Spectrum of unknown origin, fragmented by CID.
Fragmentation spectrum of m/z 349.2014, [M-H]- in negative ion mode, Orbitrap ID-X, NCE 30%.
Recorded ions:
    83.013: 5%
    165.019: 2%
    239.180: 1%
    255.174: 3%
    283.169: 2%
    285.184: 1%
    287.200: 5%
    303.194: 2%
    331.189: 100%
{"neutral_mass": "350.2093", "precursor_ion": "C20H29O5-", "fragments": "331.189 C20H27O4-, 287.200 C19H27O2-, 83.013 C4H3O2-", "neutral_losses": "H2O (water) to 331.189", "formula": "C20H30O5", "rdbe": "6", "class": "Terpene lactones", "np_class": "Terpenoids; Diterpenoids; Labdane diterpenoids", "groups": "lactone, alcohol", "smiles": "C=C1CCC2C(C)(CO)C(O)CCC2(C)C1CC(O)C1=CCOC1=O", "reported_from": "Andrographis paniculata"}
